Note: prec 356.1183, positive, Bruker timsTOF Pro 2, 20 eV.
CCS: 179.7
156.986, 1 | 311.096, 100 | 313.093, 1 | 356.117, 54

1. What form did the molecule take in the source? [M+H]+
2. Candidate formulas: C9H18F5N5O2S (+2.5 ppm), C9H21F3N3O6P (-2.8 ppm), C16H19ClFN3O3 (+3.2 ppm), C11H19F2N5O4S (-4.4 ppm), C14H13N9O3 (-8.8 ppm); 87 CHNOPSFCl formulas within 10 ppm
3. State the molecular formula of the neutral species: C16H19ClFN3O3
4. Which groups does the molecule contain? amide, tertiary amine, benzene ring, piperazine, aryl fluoride, aryl chloride
5. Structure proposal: c1ccc(C(=O)N2CCN(C3(C(N)=O)CCOC3)CC2)c(Cl)c1F
